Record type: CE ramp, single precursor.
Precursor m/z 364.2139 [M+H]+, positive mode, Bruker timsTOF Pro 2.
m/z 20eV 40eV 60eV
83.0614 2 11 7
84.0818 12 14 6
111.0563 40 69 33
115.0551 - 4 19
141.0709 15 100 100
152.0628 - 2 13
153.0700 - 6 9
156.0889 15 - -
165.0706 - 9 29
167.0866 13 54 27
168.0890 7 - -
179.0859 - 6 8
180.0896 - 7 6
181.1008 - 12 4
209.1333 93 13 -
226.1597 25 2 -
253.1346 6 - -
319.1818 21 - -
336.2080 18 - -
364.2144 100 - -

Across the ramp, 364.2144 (C21H26N5O+) is the base peak at the low end and 141.0709 (C11H9+) at the high end.
Q: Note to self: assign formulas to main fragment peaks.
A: 226.1597 C16H20N+, 209.1333 C16H17+, 181.1008 C14H13+, 167.0866 C13H11+, 165.0706 C13H9+, 156.0889 C5H10N5O+, 152.0628 C12H8+, 141.0709 C11H9+
Q: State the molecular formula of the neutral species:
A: C21H25N5O
Q: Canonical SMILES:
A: CC1(Cc2cccc3ccccc23)CCCN1C(=O)c1cn(CCN)nn1
